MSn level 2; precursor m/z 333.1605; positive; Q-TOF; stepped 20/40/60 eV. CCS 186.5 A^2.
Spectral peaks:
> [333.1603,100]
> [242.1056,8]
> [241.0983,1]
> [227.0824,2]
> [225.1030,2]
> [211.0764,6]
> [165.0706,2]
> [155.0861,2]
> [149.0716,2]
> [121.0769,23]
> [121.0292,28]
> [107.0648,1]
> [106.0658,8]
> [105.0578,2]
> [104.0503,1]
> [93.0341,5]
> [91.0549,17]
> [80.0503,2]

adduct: [M+H]+
formula: C21H20N2O2
name: 3-(benzyloxy)-N-[1-(pyridin-3-yl)ethyl]benzamide
smiles: CC(NC(=O)c1cccc(OCc2ccccc2)c1)c1cccnc1
